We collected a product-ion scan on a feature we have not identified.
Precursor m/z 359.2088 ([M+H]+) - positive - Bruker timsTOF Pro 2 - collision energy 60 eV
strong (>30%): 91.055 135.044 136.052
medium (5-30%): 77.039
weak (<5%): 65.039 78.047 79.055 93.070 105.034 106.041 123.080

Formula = C19H26N4O3
Smiles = COc1cccc(CN2CC(C(N)=O)C(c3cnn(C)c3C)C2)c1OC
